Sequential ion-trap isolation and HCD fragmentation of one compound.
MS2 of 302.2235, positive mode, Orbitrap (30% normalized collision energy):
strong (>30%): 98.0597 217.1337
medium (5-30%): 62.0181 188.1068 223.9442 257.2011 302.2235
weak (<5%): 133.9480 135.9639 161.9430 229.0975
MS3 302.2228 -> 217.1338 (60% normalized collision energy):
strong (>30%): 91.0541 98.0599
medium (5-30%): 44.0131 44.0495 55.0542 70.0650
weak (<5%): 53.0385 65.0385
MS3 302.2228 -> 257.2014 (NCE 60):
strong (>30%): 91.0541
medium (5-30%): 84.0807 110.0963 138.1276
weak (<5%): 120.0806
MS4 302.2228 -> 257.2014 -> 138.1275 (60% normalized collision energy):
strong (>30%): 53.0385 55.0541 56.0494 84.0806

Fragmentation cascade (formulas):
C18H28N3O+ -(C5H11N)-> C13H17N2O+
C18H28N3O+ -(CH3NO)-> C17H25N2+ -(C8H9N)-> C9H16N+
adduct: [M+H]+
formula: C18H27N3O
smiles: NC(=O)C1(N2CCCCC2)CCN(Cc2ccccc2)CC1
